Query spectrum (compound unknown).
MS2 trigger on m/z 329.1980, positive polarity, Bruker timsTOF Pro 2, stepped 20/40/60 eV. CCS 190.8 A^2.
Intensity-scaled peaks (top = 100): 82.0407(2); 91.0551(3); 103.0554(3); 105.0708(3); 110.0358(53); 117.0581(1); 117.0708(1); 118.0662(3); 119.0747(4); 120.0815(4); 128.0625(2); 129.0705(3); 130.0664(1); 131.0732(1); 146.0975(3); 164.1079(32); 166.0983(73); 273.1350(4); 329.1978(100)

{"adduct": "[M+H]+", "neutral_mass": "328.1899", "precursor_ion": "C18H25N4O2+", "fragments": "273.1350 C14H17N4O2+, 166.0983 C8H12N3O+, 164.1079 C10H14NO+, 120.0815 C8H10N+, 110.0358 C4H4N3O+", "formula": "C18H24N4O2", "rdbe": "9", "groups": "urea, benzene ring, morpholine, pyrazole", "smiles": "CC(C)Cn1cc(NC(=O)N2CCOC(c3ccccc3)C2)cn1"}
